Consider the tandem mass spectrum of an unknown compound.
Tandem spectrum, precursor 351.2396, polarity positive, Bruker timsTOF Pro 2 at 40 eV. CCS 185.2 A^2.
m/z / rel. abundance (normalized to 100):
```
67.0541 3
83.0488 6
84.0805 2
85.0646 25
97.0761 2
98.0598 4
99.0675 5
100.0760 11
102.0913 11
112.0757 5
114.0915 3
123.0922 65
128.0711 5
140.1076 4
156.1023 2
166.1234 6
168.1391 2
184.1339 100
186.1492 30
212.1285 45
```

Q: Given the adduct [M+H]+, what is the neutral mass? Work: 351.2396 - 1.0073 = 350.2323 Da.
Got 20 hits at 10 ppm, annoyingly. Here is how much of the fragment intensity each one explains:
C11H30N10OS -0.4 ppm, 100%
C18H30N4O3 +1.5 ppm, 100%
C12H31N8O2P +4.5 ppm, 100%
C11H27FN10O2 +5.9 ppm, 100%
C14H26N10O +9.2 ppm, 100%
Coverage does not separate C18H30N4O3 from C14H26N10O; the formula is C18H30N4O3 (+1.5 ppm, RDBE 6).
Major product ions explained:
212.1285 C11H18NO3+, loss of C7H13N3
186.1492 C10H20NO2+, loss of C8H11N3O
184.1339 C10H18NO2+, loss of C8H13N3O
123.0922 C7H11N2+, loss of C11H20N2O3
85.0646 C5H9O+, loss of C13H22N4O2
Structural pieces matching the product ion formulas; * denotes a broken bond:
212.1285 *C(=O)N(CC1CCCO1)CC1CCCO1
186.1492 *N(CC1CCCO1)CC1CCCO1
184.1339 *N(CC1CCCO1)CC1CCCO1
123.0922 *C(C)c1cnn(C)c1C
Spectrum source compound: Cc1c(C(C)NC(=O)N(CC2CCCO2)CC2CCCO2)cnn1C, C18H30N4O3.
